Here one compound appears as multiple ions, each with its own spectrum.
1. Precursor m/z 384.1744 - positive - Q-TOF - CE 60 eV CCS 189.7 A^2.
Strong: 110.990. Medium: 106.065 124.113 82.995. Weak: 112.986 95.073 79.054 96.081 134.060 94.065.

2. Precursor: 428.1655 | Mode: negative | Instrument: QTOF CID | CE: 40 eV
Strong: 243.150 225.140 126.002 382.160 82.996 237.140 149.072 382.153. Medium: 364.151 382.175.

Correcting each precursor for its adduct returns 383.1671 from 384.1744 as [M+H]+; 383.1673 from 428.1655 as [M+HCOO]-.
Q: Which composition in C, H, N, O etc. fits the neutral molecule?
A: C21H25N3O2S
Q: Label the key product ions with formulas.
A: from the [M+H]+ precursor, 124.113 C8H14N+; 110.990 C5H3OS+; 106.065 C7H8N+; 95.073 C6H9N+; 82.995 C4H3S+
Q: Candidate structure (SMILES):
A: O=C(CCc1cccnc1)NC1(C2CCCN(C(=O)c3ccsc3)C2)CC1
